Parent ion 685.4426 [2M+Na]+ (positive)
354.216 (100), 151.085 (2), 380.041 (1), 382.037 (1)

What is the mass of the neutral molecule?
331.2260
What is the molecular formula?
C19H29N3O2
Peak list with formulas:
354.216 C19H29N3NaO2+
Name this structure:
N1-(2-benzyl-3-methylbutyl)-N2-methylpyrrolidine-1,2-dicarboxamide
Resolved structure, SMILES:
CNC(=O)C1CCCN1C(=O)NCC(Cc1ccccc1)C(C)C
Instrument:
Bruker timsTOF Pro 2
Energy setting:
20/40/60 eV combined
CCS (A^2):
262.5
